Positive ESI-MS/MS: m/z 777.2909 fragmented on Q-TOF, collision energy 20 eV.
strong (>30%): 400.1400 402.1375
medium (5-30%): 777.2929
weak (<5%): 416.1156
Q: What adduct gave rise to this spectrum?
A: [2M+Na]+
Q: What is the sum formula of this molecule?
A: C19H24ClN3O3
Q: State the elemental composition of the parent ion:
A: C38H48Cl2N6NaO6+
